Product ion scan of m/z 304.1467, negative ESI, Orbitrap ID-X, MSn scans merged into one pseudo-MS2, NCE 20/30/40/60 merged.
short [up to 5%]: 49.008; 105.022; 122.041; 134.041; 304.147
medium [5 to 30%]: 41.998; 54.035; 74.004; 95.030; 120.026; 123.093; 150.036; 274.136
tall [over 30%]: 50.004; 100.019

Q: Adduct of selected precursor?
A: [M-H]-
Q: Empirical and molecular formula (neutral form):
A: C16H20FN3O2
Q: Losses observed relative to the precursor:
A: CH2O (formaldehyde) to 274.136
Q: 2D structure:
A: CC(C)c1cc(C(=O)NC(CO)c2ccc(F)cc2)n(C)n1
